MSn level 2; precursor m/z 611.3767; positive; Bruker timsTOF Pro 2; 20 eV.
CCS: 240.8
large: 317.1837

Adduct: [2M+Na]+
Formula: C16H26N2O3
Fragments: 317.1837 C16H26N2NaO3+
